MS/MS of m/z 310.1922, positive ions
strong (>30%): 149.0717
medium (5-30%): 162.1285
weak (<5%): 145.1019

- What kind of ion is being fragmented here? [M+H]+
- Calculate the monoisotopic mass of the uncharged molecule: 309.1841
- Candidate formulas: C16H24FN3O2 (-1.1 ppm), C19H23N3O (+2.6 ppm), C11H27N5O3S (+4.7 ppm), C13H28ClN3O3 (+9.7 ppm); 15 CHNOPSFCl formulas within 10 ppm
- Top-ranked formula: C19H23N3O
- Fragmentation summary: 162.1285 C11H16N+, 149.0717 C8H9N2O+
- Structure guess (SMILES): O=C(c1[nH]nc2c1CCCC2)N1CCC(Cc2ccccc2)C1
- Can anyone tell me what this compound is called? 3-(3-benzylpyrrolidine-1-carbonyl)-4,5,6,7-tetrahydro-2H-indazole
- MS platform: Bruker timsTOF Pro 2
- Energy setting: 40 eV
- Collision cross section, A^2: 175.0
